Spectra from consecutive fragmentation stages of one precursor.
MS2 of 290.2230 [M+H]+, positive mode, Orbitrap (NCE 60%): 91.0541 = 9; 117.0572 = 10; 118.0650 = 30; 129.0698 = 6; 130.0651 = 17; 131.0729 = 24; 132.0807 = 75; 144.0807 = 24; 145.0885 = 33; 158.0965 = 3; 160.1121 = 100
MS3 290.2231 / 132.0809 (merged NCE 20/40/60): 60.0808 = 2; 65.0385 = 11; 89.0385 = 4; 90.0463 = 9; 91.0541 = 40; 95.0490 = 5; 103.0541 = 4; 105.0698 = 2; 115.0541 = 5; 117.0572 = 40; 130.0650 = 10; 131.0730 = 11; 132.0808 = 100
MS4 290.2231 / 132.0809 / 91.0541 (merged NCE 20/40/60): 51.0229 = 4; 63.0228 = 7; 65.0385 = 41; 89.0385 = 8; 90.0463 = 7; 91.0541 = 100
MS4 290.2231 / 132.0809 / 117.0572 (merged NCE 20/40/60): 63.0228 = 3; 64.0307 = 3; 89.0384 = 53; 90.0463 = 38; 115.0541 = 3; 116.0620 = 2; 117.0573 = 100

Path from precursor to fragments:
C17H28N3O+, minus C8H18N2O gives C9H10N+, minus C2H3N gives C7H7+
C17H28N3O+, minus C8H18N2O gives C9H10N+, minus CH3 gives C8H7N+
- Which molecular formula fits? C17H27N3O
- Write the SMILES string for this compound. CC(C)NC(=O)CCNC1CCCN(C)c2ccccc21
